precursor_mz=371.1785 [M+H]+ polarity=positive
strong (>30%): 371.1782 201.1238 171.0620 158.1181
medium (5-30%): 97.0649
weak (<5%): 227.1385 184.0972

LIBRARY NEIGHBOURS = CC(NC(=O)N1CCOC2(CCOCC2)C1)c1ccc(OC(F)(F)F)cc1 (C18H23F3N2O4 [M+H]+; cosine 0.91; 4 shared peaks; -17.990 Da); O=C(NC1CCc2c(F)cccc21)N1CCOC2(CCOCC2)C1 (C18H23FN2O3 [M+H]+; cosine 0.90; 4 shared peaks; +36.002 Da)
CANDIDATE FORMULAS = C13H22N8O5 (-0.2 ppm), C11H24F2N8O2S (+0.3 ppm), C18H24F2N2O4 (+2.2 ppm), C15H31ClN2O4S (+5.2 ppm), C16H32ClFN2S2 (+8.9 ppm); 74 CHNOPSFCl formulas within 10 ppm
FORMULA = C18H24F2N2O4
FRAGMENTS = 227.1385 C11H19N2O3+, 201.1238 C9H17N2O3+, 171.0620 C9H9F2O+, 158.1181 C8H16NO2+, 97.0649 C6H9O+
SMILES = CC(NC(=O)N1CCOC2(CCOCC2)C1)c1ccc(OC(F)F)cc1
INSTRUMENT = Bruker timsTOF Pro 2
COLLISION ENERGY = 20 eV
CCS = 189.1
